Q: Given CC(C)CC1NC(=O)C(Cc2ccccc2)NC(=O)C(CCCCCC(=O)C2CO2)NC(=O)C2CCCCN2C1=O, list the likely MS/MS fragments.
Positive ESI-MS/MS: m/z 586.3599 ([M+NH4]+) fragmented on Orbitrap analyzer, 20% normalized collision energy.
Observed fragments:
84.081/33 | 170.118/20 | 225.160/21
309.181/44 | 372.229/34 | 456.250/19
458.265/13 | 569.334/100
